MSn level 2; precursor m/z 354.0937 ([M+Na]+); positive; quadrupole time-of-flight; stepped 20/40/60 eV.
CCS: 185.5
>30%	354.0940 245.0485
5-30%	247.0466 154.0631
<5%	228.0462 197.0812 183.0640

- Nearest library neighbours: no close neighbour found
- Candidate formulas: C18H18FNO2S (+0.8 ppm), C12H24Cl2FN3S (-2.2 ppm), C17H17NO6 (-3.3 ppm), C18H21NOS2 (-6.0 ppm), C14H14FN7S (+8.9 ppm); 61 CHNOPSFCl formulas within 10 ppm
- Write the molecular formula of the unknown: C18H18FNO2S
- Annotate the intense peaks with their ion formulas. 245.0485 C11H12NNaO2S+; 154.0631 C9H9NNa+
- SMILES: O=C(CS(=O)Cc1ccc(F)cc1)N1CCc2ccccc2C1
